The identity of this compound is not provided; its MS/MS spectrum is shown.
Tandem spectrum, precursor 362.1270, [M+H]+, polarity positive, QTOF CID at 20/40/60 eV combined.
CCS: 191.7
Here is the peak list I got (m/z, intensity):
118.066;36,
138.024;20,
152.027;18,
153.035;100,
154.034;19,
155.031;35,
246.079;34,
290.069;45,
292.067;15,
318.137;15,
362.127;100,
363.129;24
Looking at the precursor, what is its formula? C18H21ClN3O3+. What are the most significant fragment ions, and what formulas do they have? 290.069 C14H13ClN3O2+; 246.079 C13H13ClN3+; 152.027 C8H7ClN+; 138.024 C8H7Cl+; 118.066 C8H8N+. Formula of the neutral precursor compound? C18H20ClN3O3. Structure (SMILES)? CC1(C)COC(c2cccc(Cl)c2)CN1Cc1cnc(C(=O)O)cn1.
